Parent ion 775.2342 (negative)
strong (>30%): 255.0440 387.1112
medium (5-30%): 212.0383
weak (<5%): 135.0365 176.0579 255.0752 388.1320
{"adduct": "[2M-H]-", "formula": "C18H20N4O4S", "precursor_ion": "C36H39N8O8S2-", "rdbe": "11", "groups": "methoxy, nitrile, sulfonamide, urea, benzene ring", "smiles": "COc1ccc(CCNC(=O)NCc2ccc(C#N)cc2)cc1S(N)(=O)=O", "instrument": "Bruker timsTOF Pro 2", "collision_energy": "20/40/60 eV combined", "ccs": "274.3"}
